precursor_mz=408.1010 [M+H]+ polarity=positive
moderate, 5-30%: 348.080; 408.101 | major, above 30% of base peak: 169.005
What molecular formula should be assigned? C20H19ClFNO5
Candidate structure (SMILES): COC(=O)C1CC(Oc2ccccc2F)CN1C(=O)c1cc(Cl)ccc1OC
Instrument: Orbitrap ID-X
CE: 20% (normalized)
